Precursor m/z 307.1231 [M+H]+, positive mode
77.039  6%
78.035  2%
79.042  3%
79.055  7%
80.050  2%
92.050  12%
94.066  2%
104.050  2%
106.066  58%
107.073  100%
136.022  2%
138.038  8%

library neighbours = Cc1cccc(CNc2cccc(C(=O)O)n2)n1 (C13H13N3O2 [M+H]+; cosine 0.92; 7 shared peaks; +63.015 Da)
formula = C14H18N4O2S
precursor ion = C14H19N4O2S+
fragments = 138.038 C7H8NS+, 107.073 C7H9N+, 106.066 C7H8N+, 92.050 C6H6N+, 79.042 C5H5N+, 77.039 C6H5+
smiles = Cc1cccnc1CSc1n[nH]c(=O)n1CC1CCCO1
name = 3-{[(3-methylpyridin-2-yl)methyl]sulfanyl}-4-[(oxolan-2-yl)methyl]-4,5-dihydro-1H-1,2,4-triazol-5-one
instrument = Bruker timsTOF Pro 2
collision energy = 60 eV
ccs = 164.7
